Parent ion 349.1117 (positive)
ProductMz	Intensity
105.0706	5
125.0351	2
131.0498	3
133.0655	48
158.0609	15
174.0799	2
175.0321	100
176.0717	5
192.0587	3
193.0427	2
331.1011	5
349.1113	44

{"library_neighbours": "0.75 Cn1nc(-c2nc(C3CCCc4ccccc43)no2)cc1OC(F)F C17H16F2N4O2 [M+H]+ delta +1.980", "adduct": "[M+H]+", "formula": "C16H14F2N4O3", "smiles": "Cn1nc(-c2nc(C3CCOc4ccccc43)no2)cc1OC(F)F", "instrument": "Bruker timsTOF Pro 2", "collision_energy": "20 eV", "ccs": "177.2"}
